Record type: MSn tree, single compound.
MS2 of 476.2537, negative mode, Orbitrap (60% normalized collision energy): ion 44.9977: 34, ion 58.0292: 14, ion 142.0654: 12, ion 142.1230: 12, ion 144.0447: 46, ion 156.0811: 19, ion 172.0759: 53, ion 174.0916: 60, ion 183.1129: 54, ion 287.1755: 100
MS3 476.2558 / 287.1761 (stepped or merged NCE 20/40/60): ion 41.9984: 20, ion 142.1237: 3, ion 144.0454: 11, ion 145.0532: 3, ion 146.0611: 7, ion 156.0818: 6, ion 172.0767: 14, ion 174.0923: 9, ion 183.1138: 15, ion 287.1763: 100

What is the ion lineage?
C28H34N3O4-, minus C11H11NO2 gives C17H23N2O2-
Question: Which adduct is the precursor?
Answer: [M+HCOO]-
Question: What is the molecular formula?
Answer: C27H33N3O2
Question: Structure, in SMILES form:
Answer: CC(C)CCNC(=O)C1(C)CCc2ccccc2C(=O)N1CCc1c[nH]c2ccccc12
